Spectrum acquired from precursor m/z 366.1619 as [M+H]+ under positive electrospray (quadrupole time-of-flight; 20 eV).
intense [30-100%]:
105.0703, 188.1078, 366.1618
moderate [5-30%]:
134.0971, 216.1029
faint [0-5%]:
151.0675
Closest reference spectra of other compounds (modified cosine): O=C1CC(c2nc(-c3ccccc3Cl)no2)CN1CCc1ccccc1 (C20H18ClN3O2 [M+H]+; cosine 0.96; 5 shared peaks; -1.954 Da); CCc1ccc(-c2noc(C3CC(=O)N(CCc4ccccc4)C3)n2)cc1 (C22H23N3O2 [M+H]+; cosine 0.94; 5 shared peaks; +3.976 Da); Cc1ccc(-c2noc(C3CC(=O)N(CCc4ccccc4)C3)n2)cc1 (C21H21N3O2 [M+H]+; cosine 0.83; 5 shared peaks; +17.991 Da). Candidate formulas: C15H25ClF5NO (+0.4 ppm), C21H20FN3O2 (+1.8 ppm), C21H23N3OS (-4.3 ppm), C9H26F2N7O2PS (-7.7 ppm), C19H28NO2PS (-8.8 ppm); 73 CHNOPSFCl formulas within 10 ppm. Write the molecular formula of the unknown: C21H20FN3O2. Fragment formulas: 105.0703 C8H9+. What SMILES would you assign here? Cc1cc(-c2noc(C3CC(=O)N(CCc4ccccc4)C3)n2)ccc1F.
